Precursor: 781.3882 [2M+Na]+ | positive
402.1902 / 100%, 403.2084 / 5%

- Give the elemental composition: C21H25N5O2
- Proposed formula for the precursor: C42H50N10NaO4+
- From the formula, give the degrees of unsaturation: 12
- Instrument: Bruker timsTOF Pro 2
- Which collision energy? 60 eV
- CCS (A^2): 281.8
